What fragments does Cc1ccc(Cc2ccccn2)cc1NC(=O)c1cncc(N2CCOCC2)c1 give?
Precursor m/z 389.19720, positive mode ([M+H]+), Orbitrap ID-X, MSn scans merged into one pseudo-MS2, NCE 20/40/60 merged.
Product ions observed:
      m/z rel. int.       Ion
-----------------------------
 65.03848      0.14
 80.04930      0.07    C5H6N+
 94.06487      0.13    C6H8N+
108.08055      0.10   C7H10N+
110.05987      0.27
133.07582      0.09   C8H9N2+
135.09147      0.11  C8H11N2+
137.07083      0.08  C7H9N2O+
139.05415      0.16
140.04939      0.07
163.08646      0.40 C9H11N2O+
166.06512      0.27   C12H8N+
167.07295      0.92   C12H9N+
180.08078      0.15  C13H10N+
181.08864      0.13  C13H11N+
181.09694      0.48
191.08141      0.17 C10H11N2O2+
199.12280      0.10 C13H15N2+
225.10232      0.07 C14H13N2O+
389.19696      1.00 C23H25N4O2+
